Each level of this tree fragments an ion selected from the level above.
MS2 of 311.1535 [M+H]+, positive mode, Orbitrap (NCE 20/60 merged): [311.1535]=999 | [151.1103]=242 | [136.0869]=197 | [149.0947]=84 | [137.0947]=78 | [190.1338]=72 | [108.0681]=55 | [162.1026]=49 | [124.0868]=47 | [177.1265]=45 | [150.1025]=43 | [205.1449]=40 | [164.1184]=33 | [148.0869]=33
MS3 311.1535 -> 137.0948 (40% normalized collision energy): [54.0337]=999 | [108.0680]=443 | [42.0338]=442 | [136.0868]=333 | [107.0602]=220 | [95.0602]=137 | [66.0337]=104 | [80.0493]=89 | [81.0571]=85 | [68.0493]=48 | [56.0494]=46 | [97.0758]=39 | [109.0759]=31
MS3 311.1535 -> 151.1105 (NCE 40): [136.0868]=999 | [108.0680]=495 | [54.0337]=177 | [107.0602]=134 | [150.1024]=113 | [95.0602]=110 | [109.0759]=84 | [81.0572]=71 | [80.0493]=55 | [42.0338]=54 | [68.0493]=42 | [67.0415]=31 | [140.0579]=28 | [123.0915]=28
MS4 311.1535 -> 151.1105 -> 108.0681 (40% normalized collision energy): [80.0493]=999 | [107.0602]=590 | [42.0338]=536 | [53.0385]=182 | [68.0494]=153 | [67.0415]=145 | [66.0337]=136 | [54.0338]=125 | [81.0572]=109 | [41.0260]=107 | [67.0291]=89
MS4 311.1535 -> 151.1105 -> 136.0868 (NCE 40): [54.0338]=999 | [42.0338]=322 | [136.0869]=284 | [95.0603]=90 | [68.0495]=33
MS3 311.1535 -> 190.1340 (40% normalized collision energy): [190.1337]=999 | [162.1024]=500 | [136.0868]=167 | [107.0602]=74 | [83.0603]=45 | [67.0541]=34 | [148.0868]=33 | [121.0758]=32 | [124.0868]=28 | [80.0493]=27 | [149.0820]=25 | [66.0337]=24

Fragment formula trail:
C14H23N4O2S+ -(C7H12NO2S)-> C7H11N3+
C14H23N4O2S+ -(C6H10NO2S)-> C8H13N3+ -(C2H5N)-> C6H8N2+
C14H23N4O2S+ -(C6H10NO2S)-> C8H13N3+ -(CH3)-> C7H10N3+
C14H23N4O2S+ -(C3H7NO2S)-> C11H16N3+
Formula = C14H22N4O2S
Smiles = Cc1cc(N2CCCC(NS(=O)(=O)C3CC3)C2)nc(C)n1
